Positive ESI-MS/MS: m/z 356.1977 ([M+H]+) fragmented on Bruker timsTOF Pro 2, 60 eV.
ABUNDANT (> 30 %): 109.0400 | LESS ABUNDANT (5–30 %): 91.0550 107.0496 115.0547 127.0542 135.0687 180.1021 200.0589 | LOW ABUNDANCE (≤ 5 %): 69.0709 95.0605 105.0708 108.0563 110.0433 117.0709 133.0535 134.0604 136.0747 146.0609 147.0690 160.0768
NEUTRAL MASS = 355.1896
CANDIDATE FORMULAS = C20H25N3O3 (+2.3 ppm), C12H29N5O5S (+4.2 ppm), C20H28ClF2N (+7.3 ppm), C25H25NO (-9.0 ppm); 43 CHNOPSFCl formulas within 10 ppm
FORMULA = C20H25N3O3
DIAGNOSTIC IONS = 91.0550 = benzyl/tropylium
SMILES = Cc1cc(C(=O)N2CCOC(c3cccc(O)c3)C2)nn1C(C)C1CC1
NAME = 3-{4-[1-(1-cyclopropylethyl)-5-methyl-1H-pyrazole-3-carbonyl]morpholin-2-yl}phenol
